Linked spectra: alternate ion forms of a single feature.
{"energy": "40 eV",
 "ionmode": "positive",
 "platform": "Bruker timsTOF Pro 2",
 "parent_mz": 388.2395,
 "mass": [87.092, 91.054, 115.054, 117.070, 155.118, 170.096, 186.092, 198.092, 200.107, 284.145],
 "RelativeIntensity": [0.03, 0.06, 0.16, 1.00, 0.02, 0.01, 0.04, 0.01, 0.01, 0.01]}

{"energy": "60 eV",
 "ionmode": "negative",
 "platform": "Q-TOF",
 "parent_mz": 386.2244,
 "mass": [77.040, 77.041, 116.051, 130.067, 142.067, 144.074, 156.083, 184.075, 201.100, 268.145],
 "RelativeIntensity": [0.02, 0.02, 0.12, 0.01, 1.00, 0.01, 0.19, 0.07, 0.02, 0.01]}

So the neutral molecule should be 387.2322 from 388.2395 as [M+H]+; 387.2317 from 386.2244 as [M-H]-.
FORMULA: C25H29N3O
FRAGMENTS: from the [M+H]+ precursor, 186.092 C12H12NO+; 117.070 C9H9+; 115.054 C9H7+; 91.054 C7H7+; 87.092 C4H11N2+
SMILES: c1(CCCC(=O)N2CCN(CC=Cc3ccccc3)CC2)c[nH]c2ccccc12
